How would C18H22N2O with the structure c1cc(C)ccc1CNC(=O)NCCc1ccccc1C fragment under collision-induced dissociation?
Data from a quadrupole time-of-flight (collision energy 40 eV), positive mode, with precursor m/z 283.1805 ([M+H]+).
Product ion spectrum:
77.0393[64] [C6H5+] 79.0550[76] [C6H7+] 91.0551[54] [C7H7+] 103.0550[78] [C8H7+] 105.0706[999] [C8H9+] 117.0703[39] [C9H9+]
119.0862[235] [C9H11+]
Ion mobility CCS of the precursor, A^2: 164.6
